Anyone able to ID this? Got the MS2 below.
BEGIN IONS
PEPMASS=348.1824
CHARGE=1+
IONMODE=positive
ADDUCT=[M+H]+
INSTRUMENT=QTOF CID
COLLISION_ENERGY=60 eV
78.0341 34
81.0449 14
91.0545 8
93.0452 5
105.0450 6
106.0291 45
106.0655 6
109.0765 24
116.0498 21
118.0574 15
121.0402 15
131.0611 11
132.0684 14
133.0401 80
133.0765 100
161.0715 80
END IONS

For [M+H]+ the neutral molecule weighs 348.1824 - 1.0073 = 347.1751.
40 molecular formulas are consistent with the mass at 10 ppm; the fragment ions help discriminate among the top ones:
C20H21N5O +1.5 ppm, 97%
C17H22FN5O2 -1.8 ppm, 97%
C18H26N3O2P -3.3 ppm, 97%
Equal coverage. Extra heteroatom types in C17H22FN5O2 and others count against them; C20H21N5O stands (+1.5 ppm, RDBE 13).
The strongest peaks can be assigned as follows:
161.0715 C9H9N2O+, loss of C11H13N3
133.0765 C8H9N2+, loss of C12H13N3O
133.0401 C7H5N2O+, loss of C13H17N3
116.0498 C8H6N+, loss of C12H16N4O
109.0765 C6H9N2+, loss of C14H13N3O
106.0291 C6H4NO+, loss of C14H18N4
78.0341 C5H4N+, loss of C15H18N4O
Fragment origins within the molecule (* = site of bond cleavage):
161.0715 *CCCNc1ncccc1C(*)=O
133.0765 *CCCNc1ncccc1*
133.0401 *CNc1ncccc1C(*)=O
116.0498 *N1CCc2ccccc21
Our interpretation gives 3-(2,3-dihydro-1H-indole-1-carbonyl)-N-[3-(1H-pyrazol-1-yl)propyl]pyridin-2-amine (C20H21N5O): O=C(c1cccnc1NCCCn1cccn1)N1CCc2ccccc21
